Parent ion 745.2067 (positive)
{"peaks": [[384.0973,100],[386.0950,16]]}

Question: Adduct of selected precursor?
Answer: [2M+Na]+
Question: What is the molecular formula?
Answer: C19H20ClNO4
Question: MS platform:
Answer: Bruker timsTOF Pro 2
Question: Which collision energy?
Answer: 20 eV
Question: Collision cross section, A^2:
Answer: 257.3
